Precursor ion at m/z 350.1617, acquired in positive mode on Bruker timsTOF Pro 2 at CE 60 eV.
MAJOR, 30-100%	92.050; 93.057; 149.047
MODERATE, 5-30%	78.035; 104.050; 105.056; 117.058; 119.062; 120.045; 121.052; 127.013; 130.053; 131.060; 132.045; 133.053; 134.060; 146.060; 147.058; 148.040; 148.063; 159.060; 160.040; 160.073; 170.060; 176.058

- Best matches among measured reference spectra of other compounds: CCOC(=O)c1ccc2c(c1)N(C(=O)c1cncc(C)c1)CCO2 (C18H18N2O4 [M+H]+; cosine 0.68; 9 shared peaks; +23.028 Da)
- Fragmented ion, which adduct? [M+H]+
- Based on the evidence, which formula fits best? C19H19N5O2
- What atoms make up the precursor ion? C19H20N5O2+
- Which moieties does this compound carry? amide; benzene ring; pyridine
- Write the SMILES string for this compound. CCC1CN(C(=O)c2cn(Cc3ccccn3)nn2)c2ccccc2O1
